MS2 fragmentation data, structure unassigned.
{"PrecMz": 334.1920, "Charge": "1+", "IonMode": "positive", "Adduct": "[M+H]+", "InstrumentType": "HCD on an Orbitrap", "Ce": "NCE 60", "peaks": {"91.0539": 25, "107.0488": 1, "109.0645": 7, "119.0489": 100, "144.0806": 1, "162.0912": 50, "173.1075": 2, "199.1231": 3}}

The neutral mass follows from [M+H]+ as 334.1920 - 1.0073 = 333.1847 Da.
Against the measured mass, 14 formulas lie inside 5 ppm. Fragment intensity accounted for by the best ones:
C18H24FN3O2 -1.6 ppm, 100%
C21H23N3O +1.8 ppm, 100%
C11H21F2N9O +3.0 ppm, 99%
Result: C21H23N3O (+1.8 ppm, RDBE 12). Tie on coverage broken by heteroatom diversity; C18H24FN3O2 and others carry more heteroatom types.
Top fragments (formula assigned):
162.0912 C10H12NO+, loss of C11H12N2
119.0489 C8H7O+, loss of C13H17N3
91.0539 C7H7+, loss of C14H17N3O
Compound: Cc1ccccc1C(=O)NCCn1nc(C)c(-c2ccccc2)c1C; Formula: C21H23N3O
